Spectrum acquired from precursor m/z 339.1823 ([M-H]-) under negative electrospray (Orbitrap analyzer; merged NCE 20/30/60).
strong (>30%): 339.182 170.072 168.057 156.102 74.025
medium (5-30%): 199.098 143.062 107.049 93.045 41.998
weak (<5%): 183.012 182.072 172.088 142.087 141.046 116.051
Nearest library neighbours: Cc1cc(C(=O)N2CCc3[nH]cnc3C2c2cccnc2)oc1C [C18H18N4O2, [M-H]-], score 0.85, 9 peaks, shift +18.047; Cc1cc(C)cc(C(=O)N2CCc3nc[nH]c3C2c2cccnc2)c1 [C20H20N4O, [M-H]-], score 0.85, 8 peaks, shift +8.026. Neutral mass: 340.1899. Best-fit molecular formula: C19H24N4O2. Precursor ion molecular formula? C19H23N4O2-. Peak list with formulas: 170.072 C10H8N3-; 168.057 C10H6N3-; 74.025 C2H4NO2-. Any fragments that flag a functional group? 41.998 = cyanate. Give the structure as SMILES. C1CCCCC1OCC(=O)N1CCc2[nH]cnc2C1c1cccnc1.
